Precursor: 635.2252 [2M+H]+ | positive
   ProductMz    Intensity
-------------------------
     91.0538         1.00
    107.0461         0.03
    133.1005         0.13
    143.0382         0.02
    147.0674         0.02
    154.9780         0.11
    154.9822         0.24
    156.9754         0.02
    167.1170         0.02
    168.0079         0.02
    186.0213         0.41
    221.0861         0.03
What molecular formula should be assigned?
C17H19NO3S
Fragment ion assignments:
186.0213 C7H8NO3S+; 154.9780 C6H3O3S+; 133.1005 C10H13+; 91.0538 C7H7+
Write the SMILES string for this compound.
c1cc(C(=O)O)sc1C(=O)N(C)C(CC)Cc1ccccc1
Instrument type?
Bruker timsTOF Pro 2
Collision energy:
60 eV
